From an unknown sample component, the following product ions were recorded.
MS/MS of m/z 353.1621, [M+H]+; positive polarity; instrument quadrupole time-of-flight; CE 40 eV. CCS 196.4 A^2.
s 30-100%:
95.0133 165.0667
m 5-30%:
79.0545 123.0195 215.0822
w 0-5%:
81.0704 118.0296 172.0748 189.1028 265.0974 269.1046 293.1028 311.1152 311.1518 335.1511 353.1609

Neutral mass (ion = [M+H]+): 353.1621 - 1.0073 = 352.1548 Da.
10 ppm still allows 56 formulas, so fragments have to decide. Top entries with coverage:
C17H25N2O4P -1.1 ppm, 99%
C12H20N10OS +1.7 ppm, 99%
C19H20N4O3 +3.6 ppm, 100%
C14H21ClN8O +6.1 ppm, 100%
C13H21N8O2P +6.6 ppm, 100%
Fragment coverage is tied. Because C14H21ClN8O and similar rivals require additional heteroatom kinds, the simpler C19H20N4O3 is chosen (+3.6 ppm; RDBE 12).
Formulas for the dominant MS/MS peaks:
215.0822 C12H11N2O2+, loss of C7H10N2O
189.1028 C11H13N2O+, loss of C8H8N2O2
165.0667 C8H9N2O2+, loss of C11H12N2O
123.0195 C5H3N2O2+, loss of C14H18N2O
79.0545 C6H7+, loss of C13H14N4O3
Substructure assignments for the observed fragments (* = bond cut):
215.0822 *C(=O)Nc1cccc(-c2nc(C)c(C)o2)c1
189.1028 *Nc1cccc(-c2nc(C)c(C)o2)c1
165.0667 *C(=O)c1ccc(=O)n(CCC)n1
123.0195 *C(=O)c1ccc(=O)n(*)n1
Identified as N-[3-(4,5-dimethyl-1,3-oxazol-2-yl)phenyl]-6-oxo-1-propyl-1,6-dihydropyridazine-3-carboxamide (C19H20N4O3); SMILES: CCCn1nc(C(=O)Nc2cccc(-c3nc(C)c(C)o3)c2)ccc1=O
